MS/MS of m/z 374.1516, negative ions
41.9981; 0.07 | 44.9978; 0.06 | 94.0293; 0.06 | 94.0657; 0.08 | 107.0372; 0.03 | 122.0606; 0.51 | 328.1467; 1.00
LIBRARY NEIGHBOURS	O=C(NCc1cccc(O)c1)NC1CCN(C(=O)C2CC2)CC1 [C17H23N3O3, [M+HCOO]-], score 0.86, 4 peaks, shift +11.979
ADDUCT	[M+HCOO]-
FORMULA	C18H20FN3O2
FRAGMENTS	328.1467 C18H19FN3O2-; 122.0606 C7H8NO-; 94.0657 C6H8N-; 94.0293 C5H4NO-; 41.9981 CNO-
DIAGNOSTIC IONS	41.9981 = cyanate
SMILES	CCc1cc(C(=O)NC2CCN(c3ccccc3F)C2)cc(=O)[nH]1
INSTRUMENT	Orbitrap ID-X
COLLISION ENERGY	NCE 15/20/60 merged
